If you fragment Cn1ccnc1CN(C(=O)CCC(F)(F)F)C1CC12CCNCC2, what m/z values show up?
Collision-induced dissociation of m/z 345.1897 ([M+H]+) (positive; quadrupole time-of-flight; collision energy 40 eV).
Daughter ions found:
```text
1) 83.061 / 17 (C4H7N2+)
2) 95.061 / 100 (C5H7N2+)
3) 108.081 / 3 (C7H10N+)
4) 110.097 / 9 (C7H12N+)
5) 112.087 / 2 (C5H10N3+)
6) 122.097 / 3 (C8H12N+)
7) 124.087 / 3 (C6H10N3+)
8) 236.101 / 4 (C9H13F3N3O+)
```
